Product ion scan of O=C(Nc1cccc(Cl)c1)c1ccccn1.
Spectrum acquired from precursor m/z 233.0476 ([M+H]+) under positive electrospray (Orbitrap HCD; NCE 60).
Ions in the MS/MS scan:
139.0059 (3%), 129.0101 (3%), 96.0442 (100%), 78.0337 (11%), 51.0229 (3%)
